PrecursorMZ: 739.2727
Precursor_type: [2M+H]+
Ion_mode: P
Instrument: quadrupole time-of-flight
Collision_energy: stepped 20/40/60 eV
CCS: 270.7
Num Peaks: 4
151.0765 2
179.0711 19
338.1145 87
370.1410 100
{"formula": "C19H19N3O5", "precursor_ion": "C38H39N6O10+", "fragments": "370.1410 C19H20N3O5+; 338.1145 C18H16N3O4+; 179.0711 C10H11O3+", "name": "methyl 5-(3,5-dimethoxy-4-methylbenzamido)-1H-indazole-3-carboxylate", "smiles": "COC(=O)c1n[nH]c2ccc(NC(=O)c3cc(OC)c(C)c(OC)c3)cc12"}
